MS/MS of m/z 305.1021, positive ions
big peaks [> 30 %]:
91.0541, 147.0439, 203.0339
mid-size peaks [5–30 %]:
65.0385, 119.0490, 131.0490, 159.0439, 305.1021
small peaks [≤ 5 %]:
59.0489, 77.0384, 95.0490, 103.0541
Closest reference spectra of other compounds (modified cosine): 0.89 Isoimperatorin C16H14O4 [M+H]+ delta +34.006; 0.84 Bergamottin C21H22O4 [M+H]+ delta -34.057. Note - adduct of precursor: [M+H]+. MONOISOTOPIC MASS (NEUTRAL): 304.0947. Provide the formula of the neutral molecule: C16H16O6. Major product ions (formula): 203.0339 C11H7O4+, 159.0439 C10H7O2+, 77.0384 C6H5+, 65.0385 C5H5+, 59.0489 C3H7O+. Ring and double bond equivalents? 9. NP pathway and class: Shikimates and Phenylpropanoids / Coumarins / Furocoumarins. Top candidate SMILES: CC(C)(O)C(O)COc1c2ccoc2cc2oc(=O)ccc12. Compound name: Oxypeucedanin. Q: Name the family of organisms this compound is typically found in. Apiaceae. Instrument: Orbitrap ID-X, MSn scans merged into one pseudo-MS2. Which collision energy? merged NCE 20/30/40/60.
